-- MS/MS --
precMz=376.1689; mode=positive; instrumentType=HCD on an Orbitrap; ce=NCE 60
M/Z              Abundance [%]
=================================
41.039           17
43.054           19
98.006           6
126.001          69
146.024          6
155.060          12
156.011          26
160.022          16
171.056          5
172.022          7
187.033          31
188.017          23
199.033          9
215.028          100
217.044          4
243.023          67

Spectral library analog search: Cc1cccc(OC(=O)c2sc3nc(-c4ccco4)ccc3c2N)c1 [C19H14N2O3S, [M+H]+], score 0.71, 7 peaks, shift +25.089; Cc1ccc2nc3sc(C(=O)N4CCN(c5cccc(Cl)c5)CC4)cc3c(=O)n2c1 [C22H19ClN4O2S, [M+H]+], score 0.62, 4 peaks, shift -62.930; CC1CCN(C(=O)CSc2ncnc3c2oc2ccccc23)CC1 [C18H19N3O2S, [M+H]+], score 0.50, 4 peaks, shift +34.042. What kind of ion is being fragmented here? [M+H]+. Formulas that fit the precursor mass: C19H25N3O3S (-0.1 ppm), C19H22F5NO (-1.4 ppm), C15H28ClF2NO5 (-2.1 ppm), C20H18FN7 (+2.3 ppm), C19H23ClFN5 (-2.6 ppm); 43 CHNOPSFCl formulas within 5 ppm. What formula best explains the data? C19H25N3O3S. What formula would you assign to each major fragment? 243.023 C12H7N2O2S+, 215.028 C11H7N2OS+, 187.033 C10H7N2S+, 156.011 C6H6NO2S+, 126.001 C5H4NOS+. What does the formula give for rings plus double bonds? 9. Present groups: amide; methoxy; benzene ring; thiazole. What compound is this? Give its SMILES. CCCN(CCC)C(=O)c1ccc(NC(=O)c2scnc2COC)cc1.
